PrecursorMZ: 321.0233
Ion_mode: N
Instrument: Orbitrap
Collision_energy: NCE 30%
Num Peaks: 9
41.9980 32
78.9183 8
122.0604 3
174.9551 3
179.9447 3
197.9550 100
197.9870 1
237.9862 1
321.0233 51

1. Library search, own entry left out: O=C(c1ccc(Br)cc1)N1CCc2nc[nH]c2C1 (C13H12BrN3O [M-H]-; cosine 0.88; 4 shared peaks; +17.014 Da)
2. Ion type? [M-H]-
3. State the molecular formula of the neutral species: C14H15BrN2O2
4. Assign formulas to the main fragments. 197.9550 C7H5BrNO-; 78.9183 Br-; 41.9980 CNO-
5. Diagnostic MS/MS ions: 78.9183 = bromide; 41.9980 = cyanate
6. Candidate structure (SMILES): O=C(NC1CC(=O)N(C2CC2)C1)c1ccc(Br)cc1
